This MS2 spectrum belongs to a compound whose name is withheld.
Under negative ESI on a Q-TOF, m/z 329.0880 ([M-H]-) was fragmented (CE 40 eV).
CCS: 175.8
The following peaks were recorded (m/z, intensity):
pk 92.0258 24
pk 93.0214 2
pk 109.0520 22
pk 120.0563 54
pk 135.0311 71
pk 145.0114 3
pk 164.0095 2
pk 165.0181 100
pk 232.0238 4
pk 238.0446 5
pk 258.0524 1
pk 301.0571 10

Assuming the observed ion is [M-H]-, M is 329.0880 + 1.0073 = 330.0953 Da.
We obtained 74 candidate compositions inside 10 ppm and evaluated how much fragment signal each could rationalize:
C16H15FN4OS +0.7 ppm, 100%
C15H14N4O5 -3.5 ppm, 100%
C11H10N10O3 +4.7 ppm, 100%
Both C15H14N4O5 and C16H15FN4OS rationalize the MS/MS pattern to the same extent, and the correct formula is C16H15FN4OS (+0.7 ppm, RDBE 11).
MS2 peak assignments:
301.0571 C14H10FN4OS-, loss of ethylene (C2H4)
232.0238 C12H7FNOS-, loss of C4H7N3
165.0181 C9H6FS-, loss of C7H8N4O
145.0114 C9H5S-, loss of C7H9FN4O
135.0311 C5H3N4O-, loss of C11H11FS
120.0563 C6H6N3-, loss of C10H8FNOS
109.0520 C4H5N4-, loss of C12H9FOS
92.0258 C4H2N3-, loss of C12H12FNOS
Give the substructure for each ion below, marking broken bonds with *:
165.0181 *c1sc2cccc(F)c2c1C
145.0114 *c1sc2cccc(*)c2c1C
120.0563 *C1(c2nnc[nH]2)CCC1
Confirmed: Cc1c(C(=O)NC2(c3nnc[nH]3)CCC2)sc2cccc(F)c12 (C16H15FN4OS).
